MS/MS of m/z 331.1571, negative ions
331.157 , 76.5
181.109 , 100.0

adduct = [M-H]-
formula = C17H21FN4O2
fragments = 181.109 C8H13N4O-
smiles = Cc1ccc(F)c(CC(=O)NCC2CCOC2c2nnc(C)[nH]2)c1
name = 2-(2-fluoro-5-methylphenyl)-N-{[(2S,3S)-2-(5-methyl-4H-1,2,4-triazol-3-yl)oxolan-3-yl]methyl}acetamide
instrument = Bruker timsTOF Pro 2
collision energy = 20 eV
ccs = 187.9
